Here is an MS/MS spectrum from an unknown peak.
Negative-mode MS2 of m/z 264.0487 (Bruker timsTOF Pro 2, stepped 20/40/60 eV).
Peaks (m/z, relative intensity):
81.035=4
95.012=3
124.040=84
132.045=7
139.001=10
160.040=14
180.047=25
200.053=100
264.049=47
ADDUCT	[M-H]-
NEUTRAL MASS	265.0562
PRECURSOR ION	C10H9F3NO4-
FRAGMENTS	200.053 C9H8F2NO2-, 180.047 C9H7FNO2-, 124.040 C6H6NO2-
FORMULA	C10H10F3NO4
SMILES	Cc1ccoc1C(=O)NC(CC(=O)O)C(F)(F)F
